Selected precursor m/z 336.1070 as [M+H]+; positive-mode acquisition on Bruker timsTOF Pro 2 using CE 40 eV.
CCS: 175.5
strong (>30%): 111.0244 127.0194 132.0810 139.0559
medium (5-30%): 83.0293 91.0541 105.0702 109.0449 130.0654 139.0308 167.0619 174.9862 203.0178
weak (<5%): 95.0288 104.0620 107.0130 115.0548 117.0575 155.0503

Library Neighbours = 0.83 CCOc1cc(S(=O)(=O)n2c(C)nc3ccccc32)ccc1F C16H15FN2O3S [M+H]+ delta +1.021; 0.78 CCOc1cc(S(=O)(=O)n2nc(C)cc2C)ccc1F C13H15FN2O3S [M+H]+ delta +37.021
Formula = C17H18FNO3S
Groups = sulfonamide, benzene ring, aryl fluoride
Smiles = CCOc1cc(S(=O)(=O)N2CCc3ccccc3C2)ccc1F
Name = 2-(3-ethoxy-4-fluorobenzenesulfonyl)-1,2,3,4-tetrahydroisoquinoline
